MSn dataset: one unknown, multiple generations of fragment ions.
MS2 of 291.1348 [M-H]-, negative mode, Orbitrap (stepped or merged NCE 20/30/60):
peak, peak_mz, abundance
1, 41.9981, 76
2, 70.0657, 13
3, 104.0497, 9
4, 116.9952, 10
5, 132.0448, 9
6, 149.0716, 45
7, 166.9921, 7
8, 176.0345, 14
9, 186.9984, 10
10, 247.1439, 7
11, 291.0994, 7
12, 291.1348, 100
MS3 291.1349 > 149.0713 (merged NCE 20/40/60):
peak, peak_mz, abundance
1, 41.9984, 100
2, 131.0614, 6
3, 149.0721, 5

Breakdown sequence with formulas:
C15H19N2O4- -(C7H10O3)-> C8H9N2O-
{"formula": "C15H20N2O4", "smiles": "CC1CC(NC(=O)NCc2cccc(C(=O)O)c2)C(C)O1"}
